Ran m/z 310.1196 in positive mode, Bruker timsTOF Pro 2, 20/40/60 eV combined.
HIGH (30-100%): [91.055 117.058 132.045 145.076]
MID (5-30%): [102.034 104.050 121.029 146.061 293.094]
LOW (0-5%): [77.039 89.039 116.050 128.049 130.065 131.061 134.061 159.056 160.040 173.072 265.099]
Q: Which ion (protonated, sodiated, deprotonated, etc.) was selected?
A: [M+H]+
Q: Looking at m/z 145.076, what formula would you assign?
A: C9H9N2+
Q: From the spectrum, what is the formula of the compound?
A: C17H15N3O3
Q: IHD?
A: 12
Q: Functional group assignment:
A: amide; benzene ring
Q: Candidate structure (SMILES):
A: NC(=O)c1ccccc1OCc1nc(Cc2ccccc2)no1
